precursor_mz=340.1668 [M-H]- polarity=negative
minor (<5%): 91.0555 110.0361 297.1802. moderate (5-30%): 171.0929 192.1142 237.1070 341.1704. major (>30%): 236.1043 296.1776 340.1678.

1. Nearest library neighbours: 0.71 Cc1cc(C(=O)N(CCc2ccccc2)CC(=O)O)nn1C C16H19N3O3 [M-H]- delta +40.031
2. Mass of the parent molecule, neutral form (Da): 341.1739
3. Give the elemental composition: C19H23N3O3
4. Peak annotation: 296.1776 C18H22N3O-; 236.1043 C11H14N3O3-; 192.1142 C10H14N3O-; 171.0929 C11H11N2-
5. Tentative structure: CC1CCC(C(=O)O)CN1C(=O)c1ccn(CCc2ccccc2)n1
6. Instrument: Bruker timsTOF Pro 2
7. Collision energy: 20 eV
8. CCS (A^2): 185.4
